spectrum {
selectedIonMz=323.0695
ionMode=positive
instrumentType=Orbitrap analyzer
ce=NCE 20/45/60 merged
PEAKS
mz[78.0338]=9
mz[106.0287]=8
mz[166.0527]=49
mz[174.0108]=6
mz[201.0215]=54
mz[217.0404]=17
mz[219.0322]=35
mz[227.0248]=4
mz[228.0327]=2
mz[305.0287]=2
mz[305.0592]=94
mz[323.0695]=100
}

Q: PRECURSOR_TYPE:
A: [M+H]+
Q: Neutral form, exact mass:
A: 322.0621
Q: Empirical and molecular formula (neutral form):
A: C17H11ClN4O
Q: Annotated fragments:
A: 305.0592 C17H10ClN4+, 201.0215 C11H6ClN2+, 166.0527 C11H6N2+
Q: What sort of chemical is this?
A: Indoles and derivatives / Pyridoindoles
Q: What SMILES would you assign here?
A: C(=O)(Nc1cc(Cl)cc2c1[nH]c1cnccc12)c1cccnc1
